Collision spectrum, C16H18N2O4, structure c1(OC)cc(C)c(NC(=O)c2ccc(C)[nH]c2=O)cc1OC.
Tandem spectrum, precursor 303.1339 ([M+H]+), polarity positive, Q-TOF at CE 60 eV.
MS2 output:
239.082 = 9 [C14H11N2O2+]
227.082 = 12 [C13H11N2O2+]
211.087 = 32 [C13H11N2O+]
136.040 = 100 [C7H6NO2+]
121.029 = 9 [C7H5O2+]
108.045 = 79 [C6H6NO+]
80.050 = 74 [C5H6N+]
CCS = 173.4
